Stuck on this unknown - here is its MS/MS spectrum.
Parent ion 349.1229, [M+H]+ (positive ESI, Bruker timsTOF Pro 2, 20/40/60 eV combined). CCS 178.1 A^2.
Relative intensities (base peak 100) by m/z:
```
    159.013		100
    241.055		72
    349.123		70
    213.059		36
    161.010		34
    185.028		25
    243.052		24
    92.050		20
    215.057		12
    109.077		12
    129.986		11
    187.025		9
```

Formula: C17H18ClFN4O
Smiles: O=C(NCc1cccnc1)C1CCN(c2ncc(Cl)cc2F)CC1
